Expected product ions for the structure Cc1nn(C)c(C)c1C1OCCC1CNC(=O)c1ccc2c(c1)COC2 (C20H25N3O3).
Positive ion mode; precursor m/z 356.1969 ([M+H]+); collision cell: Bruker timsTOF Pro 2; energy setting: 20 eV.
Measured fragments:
strong (>30%): 83.050 [C5H7O+] 181.135 [C10H17N2O+] 193.134 [C11H17N2O+] 246.113 [C14H16NO3+]
medium (5-30%): 111.092 [C6H11N2+] 147.045 [C9H7O2+] 356.197 [C20H26N3O3+]
weak (<5%): 176.071 [C10H10NO2+]
